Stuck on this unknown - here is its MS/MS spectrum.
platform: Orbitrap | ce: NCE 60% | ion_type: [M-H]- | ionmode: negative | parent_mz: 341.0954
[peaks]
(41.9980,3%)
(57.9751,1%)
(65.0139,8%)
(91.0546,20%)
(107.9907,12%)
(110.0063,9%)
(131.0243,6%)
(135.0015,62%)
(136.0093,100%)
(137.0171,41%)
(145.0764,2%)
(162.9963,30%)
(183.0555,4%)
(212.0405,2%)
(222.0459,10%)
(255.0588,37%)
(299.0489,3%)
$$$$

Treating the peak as [M-H]- leaves a neutral of 341.0954 + 1.0073 = 342.1027 Da.
The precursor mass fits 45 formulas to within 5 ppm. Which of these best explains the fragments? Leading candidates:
C12H19N6O2PS -0.3 ppm, 99%
C13H19ClN6OS -0.8 ppm, 99%
C18H18N2O3S -3.3 ppm, 99%
C16H17F3N2OS +3.8 ppm, 96%
Coverage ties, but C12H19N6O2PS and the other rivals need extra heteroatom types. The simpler C18H18N2O3S is right (-3.3 ppm; RDBE 11).
Going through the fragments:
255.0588 C14H11N2OS-, loss of C4H6O2
162.9963 C7H3N2OS-, loss of C11H14O2
137.0171 C6H5N2S-, loss of C12H12O3
136.0093 C6H4N2S-, loss of C12H13O3
135.0015 C6H3N2S-, loss of C12H14O3
Cleavage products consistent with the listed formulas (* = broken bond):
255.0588 *c1sc(NC(=O)Cc2ccccc2)c(C#N)c1C
137.0171 *Nc1sc(*)c(C)c1C#N
136.0093 *Nc1sc(*)c(C)c1C#N
135.0015 *Nc1sc(*)c(C)c1C#N
Formula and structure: C18H18N2O3S; Cc1c(C(=O)OC(C)C)sc(NC(=O)Cc2ccccc2)c1C#N
